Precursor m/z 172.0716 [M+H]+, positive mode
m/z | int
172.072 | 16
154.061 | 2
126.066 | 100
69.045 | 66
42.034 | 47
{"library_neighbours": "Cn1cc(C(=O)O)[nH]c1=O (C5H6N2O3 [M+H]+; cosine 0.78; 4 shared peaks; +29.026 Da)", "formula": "C6H9N3O3", "smiles": "Cc1nn(CC(=O)O)c(=O)n1C", "instrument": "Orbitrap ID-X, MSn scans merged into one pseudo-MS2", "collision_energy": "NCE 15/20/40/60 merged"}
